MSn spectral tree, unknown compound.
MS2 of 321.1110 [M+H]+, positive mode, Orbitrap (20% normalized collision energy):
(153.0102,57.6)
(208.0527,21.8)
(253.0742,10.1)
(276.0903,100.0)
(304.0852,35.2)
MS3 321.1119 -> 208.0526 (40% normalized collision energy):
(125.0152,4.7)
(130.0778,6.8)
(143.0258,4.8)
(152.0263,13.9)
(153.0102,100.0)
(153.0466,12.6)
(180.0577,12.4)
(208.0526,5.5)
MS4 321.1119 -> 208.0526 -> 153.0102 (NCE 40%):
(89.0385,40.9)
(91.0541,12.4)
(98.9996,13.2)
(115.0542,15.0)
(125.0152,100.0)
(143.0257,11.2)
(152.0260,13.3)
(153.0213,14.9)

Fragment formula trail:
C15H18ClN4O2+ -(C4H7N3O)-> C11H11ClNO+ -(C3H5N)-> C8H6ClO+
FORMULA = C15H17ClN4O2
SMILES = Cc1cc(C(=O)NC(C)(Cn2cccn2)C(N)=O)ccc1Cl
